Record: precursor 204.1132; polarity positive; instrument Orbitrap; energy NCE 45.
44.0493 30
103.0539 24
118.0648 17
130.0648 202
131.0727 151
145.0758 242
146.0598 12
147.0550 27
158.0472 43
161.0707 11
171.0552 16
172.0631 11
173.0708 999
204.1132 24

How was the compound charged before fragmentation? [M+H]+
Molecule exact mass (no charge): 203.1059
Formulas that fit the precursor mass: C11H13N3O (+0.3 ppm)
Empirical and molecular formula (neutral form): C11H13N3O
What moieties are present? secondary amine, benzene ring, imidazole
Assigned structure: CNC1Cc2cccc3[nH]c(=O)n(c23)C1
Identified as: Sumanirole
